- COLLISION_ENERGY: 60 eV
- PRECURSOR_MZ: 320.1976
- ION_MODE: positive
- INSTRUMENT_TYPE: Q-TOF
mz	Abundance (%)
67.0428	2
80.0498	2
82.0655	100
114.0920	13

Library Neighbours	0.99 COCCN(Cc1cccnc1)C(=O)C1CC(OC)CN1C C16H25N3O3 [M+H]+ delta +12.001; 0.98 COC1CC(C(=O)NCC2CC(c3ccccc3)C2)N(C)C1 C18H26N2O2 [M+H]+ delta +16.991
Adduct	[M+H]+
Neutral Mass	319.1896
Candidate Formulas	C17H25N3O3 (+2.3 ppm), C15H30NO4P (-2.9 ppm), C11H26N7O2P (+5.5 ppm); 17 CHNOPSFCl formulas within 10 ppm
Formula	C17H25N3O3
Fragments	114.0920 C6H12NO+; 82.0655 C5H8N+
Smiles	COC1CC(C(=O)NCc2ccnc(OCC3CC3)c2)N(C)C1
